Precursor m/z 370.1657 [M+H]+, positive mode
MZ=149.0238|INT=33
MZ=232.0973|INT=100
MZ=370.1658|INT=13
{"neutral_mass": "369.1576", "formula": "C21H23NO5", "precursor_ion": "C21H24NO5+", "smiles": "CCOc1ccccc1OC1CCN(C(=O)c2ccc(C(=O)O)cc2)CC1", "instrument": "Bruker timsTOF Pro 2", "collision_energy": "20 eV", "ccs": "192.6"}
